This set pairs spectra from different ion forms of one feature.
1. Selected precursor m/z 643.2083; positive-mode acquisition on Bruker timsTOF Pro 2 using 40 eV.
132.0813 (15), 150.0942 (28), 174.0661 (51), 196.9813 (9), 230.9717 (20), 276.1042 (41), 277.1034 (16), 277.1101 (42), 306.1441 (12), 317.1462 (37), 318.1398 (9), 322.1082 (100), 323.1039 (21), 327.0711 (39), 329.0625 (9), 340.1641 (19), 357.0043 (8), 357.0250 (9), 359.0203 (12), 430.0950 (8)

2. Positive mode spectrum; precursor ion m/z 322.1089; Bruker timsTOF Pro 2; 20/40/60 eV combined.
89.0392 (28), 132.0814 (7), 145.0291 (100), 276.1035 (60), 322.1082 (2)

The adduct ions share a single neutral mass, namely 321.1005 from 643.2083 as [2M+H]+, 321.1016 from 322.1089 as [M+H]+.
Question: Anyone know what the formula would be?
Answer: C19H15NO4
Question: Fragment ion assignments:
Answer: from the [2M+H]+ precursor, 322.1082 C19H16NO4+; 276.1042 C18H14NO2+; 132.0813 C9H10N+
Question: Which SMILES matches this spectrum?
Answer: O=C(O)C1c2ccccc2CCN1C(=O)c1cc2ccccc2o1
